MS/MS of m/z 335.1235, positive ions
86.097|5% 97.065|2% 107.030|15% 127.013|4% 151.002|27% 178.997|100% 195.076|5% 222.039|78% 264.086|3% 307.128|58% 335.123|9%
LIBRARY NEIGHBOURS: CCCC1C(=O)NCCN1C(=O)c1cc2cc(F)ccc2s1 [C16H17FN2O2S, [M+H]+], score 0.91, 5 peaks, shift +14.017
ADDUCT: [M+H]+
NEUTRAL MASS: 334.1151
FORMULA: C17H19FN2O2S
FRAGMENTS: 307.128 C16H20FN2OS+; 222.039 C11H9FNOS+; 178.997 C9H4FOS+; 151.002 C8H4FS+; 86.097 C5H12N+
NEUTRAL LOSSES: CO (carbon monoxide) to 307.128
SMILES: CCCC1(C)C(=O)NCCN1C(=O)c1cc2cc(F)ccc2s1
INSTRUMENT: Bruker timsTOF Pro 2
COLLISION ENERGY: 20/40/60 eV combined
